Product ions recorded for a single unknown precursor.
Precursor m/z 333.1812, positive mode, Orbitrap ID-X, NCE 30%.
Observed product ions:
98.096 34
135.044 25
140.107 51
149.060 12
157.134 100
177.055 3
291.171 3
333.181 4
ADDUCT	[M+H]+
FORMULA	C18H24N2O4
GROUPS	amide; benzene ring; piperidine
SMILES	CC(=O)N1CCC(CNC(=O)CCc2cccc3c2OCO3)CC1
